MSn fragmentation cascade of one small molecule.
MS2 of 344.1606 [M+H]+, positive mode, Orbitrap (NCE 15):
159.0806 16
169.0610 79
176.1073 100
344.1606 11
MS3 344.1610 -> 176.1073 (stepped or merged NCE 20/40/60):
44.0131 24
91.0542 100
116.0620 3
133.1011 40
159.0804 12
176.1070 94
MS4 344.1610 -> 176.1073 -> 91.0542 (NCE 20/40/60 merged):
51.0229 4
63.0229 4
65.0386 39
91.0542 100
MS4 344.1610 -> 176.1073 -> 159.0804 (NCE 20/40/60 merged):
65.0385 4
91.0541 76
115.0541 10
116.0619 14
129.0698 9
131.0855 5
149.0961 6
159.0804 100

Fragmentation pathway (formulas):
C18H22N3O4+ -(C7H8N2O3)-> C11H14NO+ -(C4H7NO)-> C7H7+
C18H22N3O4+ -(C7H8N2O3)-> C11H14NO+ -(H3N)-> C11H11O+
FORMULA	C18H21N3O4
SMILES	OCCn1cc(CNC(=O)c2ccc3c(c2)CCCC3)c(=O)[nH]c1=O
